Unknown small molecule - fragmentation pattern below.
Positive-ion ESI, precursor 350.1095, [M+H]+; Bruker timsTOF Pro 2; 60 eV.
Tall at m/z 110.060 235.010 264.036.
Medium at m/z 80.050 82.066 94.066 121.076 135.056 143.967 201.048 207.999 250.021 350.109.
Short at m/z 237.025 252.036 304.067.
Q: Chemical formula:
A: C17H20ClN3OS
Q: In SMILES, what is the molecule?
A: CC1CN(c2nc(-c3ccc(Cl)s3)nc3c2CCC3)CCC1O
